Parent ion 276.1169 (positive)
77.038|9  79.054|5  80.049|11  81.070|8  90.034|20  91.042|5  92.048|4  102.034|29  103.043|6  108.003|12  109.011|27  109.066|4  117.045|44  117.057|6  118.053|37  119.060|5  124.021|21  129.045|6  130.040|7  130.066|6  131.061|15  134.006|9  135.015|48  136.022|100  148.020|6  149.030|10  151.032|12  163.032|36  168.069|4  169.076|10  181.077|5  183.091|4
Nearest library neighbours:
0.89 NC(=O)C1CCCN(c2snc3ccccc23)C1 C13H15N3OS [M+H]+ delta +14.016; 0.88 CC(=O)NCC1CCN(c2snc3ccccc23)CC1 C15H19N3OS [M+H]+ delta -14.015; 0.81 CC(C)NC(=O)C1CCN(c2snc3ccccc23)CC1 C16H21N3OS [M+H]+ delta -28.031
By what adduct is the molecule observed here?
[M+H]+
Determine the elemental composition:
C14H17N3OS
Anything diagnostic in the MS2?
77.038 = phenyl
Which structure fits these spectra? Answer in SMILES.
NC(=O)CC1CCN(c2snc3ccccc23)CC1
MS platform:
Bruker timsTOF Pro 2
Collision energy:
60 eV
CCS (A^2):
161.8
